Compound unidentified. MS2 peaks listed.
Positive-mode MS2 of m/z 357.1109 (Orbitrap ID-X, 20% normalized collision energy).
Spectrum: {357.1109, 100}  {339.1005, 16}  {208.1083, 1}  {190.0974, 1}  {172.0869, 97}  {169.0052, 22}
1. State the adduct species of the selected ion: [M+H]+
2. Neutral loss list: H2O (water) to 339.1005
3. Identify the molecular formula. C18H17ClN4O2
4. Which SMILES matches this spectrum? COc1cc(Cl)cc(C(=O)NCCc2nc(-c3ccccc3)n[nH]2)c1
